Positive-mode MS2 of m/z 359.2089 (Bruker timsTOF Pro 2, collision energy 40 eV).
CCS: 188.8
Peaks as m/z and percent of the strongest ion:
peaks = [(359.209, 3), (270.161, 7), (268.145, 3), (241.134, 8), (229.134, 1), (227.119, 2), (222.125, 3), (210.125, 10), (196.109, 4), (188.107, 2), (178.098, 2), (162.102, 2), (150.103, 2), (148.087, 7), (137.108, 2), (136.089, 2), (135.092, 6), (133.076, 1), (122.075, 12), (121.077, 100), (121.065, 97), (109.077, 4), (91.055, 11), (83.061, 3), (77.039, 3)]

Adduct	[M+H]+
Formula	C19H26N4O3
Name	2-methoxy-N-[(3S,4R)-1-[(3-methoxyphenyl)methyl]-4-(1-methyl-1H-imidazol-2-yl)pyrrolidin-3-yl]acetamide
Smiles	COCC(=O)NC1CN(Cc2cccc(OC)c2)CC1c1nccn1C
